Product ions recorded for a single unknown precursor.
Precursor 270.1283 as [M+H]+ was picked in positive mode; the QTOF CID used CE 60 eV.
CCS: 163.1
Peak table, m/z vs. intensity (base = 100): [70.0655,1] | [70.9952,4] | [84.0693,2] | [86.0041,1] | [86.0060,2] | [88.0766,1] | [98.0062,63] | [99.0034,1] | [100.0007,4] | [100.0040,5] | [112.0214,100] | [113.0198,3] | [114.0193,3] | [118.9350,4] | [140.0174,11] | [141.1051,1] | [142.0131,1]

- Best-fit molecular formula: C12H19N3O2S
- Identified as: 1-[4-(2-hydroxyethyl)piperazin-1-yl]-3-(1,3-thiazol-2-yl)propan-1-one
- SMILES: C(CO)N1CCN(C(=O)CCc2nccs2)CC1
